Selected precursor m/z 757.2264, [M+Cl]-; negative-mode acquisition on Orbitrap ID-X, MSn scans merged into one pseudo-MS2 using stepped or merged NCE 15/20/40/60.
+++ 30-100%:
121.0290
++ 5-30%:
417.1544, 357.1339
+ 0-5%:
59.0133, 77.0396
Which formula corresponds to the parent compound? C38H42O14. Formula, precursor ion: C38H42ClO14-. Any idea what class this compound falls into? Carboxylic acids and derivatives. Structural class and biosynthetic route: Terpenoids / Diterpenoids / Jatrophane diterpenoids. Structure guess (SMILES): C(=O)(OC1C(=C)C(OC(=O)c2ccccc2)C(O)C(=O)C(C)(C)C2OC2C(C)C(=O)C2(OC(C)=O)C1C(OC(C)=O)C(C)(O)C2O)c1ccccc1. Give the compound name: Kansuinine B. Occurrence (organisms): Euphorbia kansui.
